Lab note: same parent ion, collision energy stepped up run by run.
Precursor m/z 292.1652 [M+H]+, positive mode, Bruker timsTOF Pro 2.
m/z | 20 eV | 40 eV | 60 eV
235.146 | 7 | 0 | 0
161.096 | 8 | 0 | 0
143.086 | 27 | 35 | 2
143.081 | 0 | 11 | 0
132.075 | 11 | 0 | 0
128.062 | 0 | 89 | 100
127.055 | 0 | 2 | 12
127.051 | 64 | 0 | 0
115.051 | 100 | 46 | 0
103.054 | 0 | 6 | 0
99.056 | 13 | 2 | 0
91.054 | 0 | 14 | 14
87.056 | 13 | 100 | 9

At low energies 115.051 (C4H7N2O2+) dominates the spectrum; 128.062 (C10H8+) does so at high energies.
1. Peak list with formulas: 143.086 C11H11+; 143.081 C6H11N2O2+; 128.062 C10H8+; 127.055 C10H7+; 127.051 C5H7N2O2+; 115.051 C4H7N2O2+; 99.056 C4H7N2O+; 91.054 C7H7+
2. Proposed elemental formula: C15H21N3O3
3. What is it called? 2-amino-N-[({[(2S,3R)-2-phenyloxolan-3-yl]methyl}carbamoyl)methyl]acetamide
4. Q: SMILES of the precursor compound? NCC(=O)NCC(=O)NCC1CCOC1c1ccccc1
